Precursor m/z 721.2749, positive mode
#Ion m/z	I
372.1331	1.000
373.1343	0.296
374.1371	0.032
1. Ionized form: [2M+Na]+
2. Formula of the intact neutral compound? C20H19N3O3
3. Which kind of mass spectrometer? Bruker timsTOF Pro 2
4. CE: 40 eV
5. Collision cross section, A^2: 253.6
